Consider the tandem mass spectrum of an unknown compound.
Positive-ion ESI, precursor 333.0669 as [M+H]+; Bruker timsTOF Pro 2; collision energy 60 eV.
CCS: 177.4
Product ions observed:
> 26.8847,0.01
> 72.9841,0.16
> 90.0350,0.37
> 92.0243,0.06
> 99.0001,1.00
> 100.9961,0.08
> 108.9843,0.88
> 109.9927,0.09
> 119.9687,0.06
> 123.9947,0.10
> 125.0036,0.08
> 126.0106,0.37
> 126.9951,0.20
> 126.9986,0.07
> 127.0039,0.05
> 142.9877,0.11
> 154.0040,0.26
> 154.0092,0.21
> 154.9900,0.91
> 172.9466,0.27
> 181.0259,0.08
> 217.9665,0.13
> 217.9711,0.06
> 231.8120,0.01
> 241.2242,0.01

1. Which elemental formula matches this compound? C13H17ClN2O4S
2. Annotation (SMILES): CCC1COCCN1C(=O)c1ccc(S(N)(=O)=O)c(Cl)c1
